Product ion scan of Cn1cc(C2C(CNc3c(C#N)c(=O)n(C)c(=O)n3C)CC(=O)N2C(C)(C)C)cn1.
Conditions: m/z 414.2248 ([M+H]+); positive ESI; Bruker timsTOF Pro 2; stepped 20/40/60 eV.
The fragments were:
178.098:100 234.160:41 161.071:39 121.076:37 166.098:33 358.161:27 133.077:26 83.061:21 149.071:11 193.073:10 276.110:9 414.225:8 135.093:8 222.163:6 106.065:6 95.061:5 107.024:5 181.071:3 94.066:3 150.102:3
